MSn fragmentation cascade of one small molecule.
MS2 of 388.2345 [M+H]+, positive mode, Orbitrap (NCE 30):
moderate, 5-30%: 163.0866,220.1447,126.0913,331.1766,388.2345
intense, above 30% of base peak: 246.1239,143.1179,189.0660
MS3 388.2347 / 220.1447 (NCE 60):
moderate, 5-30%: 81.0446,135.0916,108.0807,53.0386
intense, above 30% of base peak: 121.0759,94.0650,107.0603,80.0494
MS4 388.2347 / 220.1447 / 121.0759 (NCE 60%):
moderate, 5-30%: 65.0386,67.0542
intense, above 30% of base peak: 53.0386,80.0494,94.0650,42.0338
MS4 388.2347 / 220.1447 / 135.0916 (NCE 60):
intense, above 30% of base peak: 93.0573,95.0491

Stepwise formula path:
C20H30N5O3+, minus C8H12N2O2 gives C12H18N3O+, minus C5H9NO gives C7H9N2+
C20H30N5O3+, minus C8H12N2O2 gives C12H18N3O+, minus C4H7NO gives C8H11N2+
{"formula": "C20H29N5O3", "smiles": "Cn1cncc1C1C(C(=O)N2CCCC(CC(N)=O)C2)CCC(=O)N1C1CC1"}
